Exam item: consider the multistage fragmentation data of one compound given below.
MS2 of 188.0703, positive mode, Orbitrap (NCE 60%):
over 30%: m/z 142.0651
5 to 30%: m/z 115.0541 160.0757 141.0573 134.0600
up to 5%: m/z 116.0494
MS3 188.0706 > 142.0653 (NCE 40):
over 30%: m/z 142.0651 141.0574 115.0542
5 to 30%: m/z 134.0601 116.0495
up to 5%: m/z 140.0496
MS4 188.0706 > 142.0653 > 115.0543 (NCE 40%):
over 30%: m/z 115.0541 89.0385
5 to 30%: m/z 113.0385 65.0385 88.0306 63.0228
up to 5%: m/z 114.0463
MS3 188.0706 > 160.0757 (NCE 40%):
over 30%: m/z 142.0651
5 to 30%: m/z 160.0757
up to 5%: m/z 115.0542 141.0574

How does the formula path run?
C11H10NO2+ -(CH2O2)-> C10H8N+ -(CHN)-> C9H7+
C11H10NO2+ -(CO)-> C10H10NO+
ADDUCT: [M+H]+
FORMULA: C11H9NO2
SMILES: O=C(O)Cc1cccc2cccnc12
NAME: Quinolin-8-yl-acetic acid
